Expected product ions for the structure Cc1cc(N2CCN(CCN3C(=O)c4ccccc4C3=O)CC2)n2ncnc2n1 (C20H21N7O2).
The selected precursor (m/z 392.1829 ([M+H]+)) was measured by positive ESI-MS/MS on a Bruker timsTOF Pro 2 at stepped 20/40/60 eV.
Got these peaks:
strong (>30%): 174.056 [C10H8NO2+] 392.183 [C20H22N7O2+]
medium (5-30%): 147.045 130.030 [C8H4NO+] 129.034 [C9H5O+]
weak (<5%): 102.035 [C7H4N+]
